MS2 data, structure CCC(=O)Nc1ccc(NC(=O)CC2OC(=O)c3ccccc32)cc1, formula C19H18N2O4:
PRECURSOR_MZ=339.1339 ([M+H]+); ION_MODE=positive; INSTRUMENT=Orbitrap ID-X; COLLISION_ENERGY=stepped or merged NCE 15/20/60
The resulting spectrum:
strong (>30%): 283.108 [C16H15N2O3+] 165.102 [C9H13N2O+] 131.049 [C9H7O+] 107.060 [C6H7N2+]
medium (5-30%): 265.097 [C16H13N2O2+] 149.060 [C9H9O2+] 109.076 [C6H9N2+] 103.054 [C8H7+]
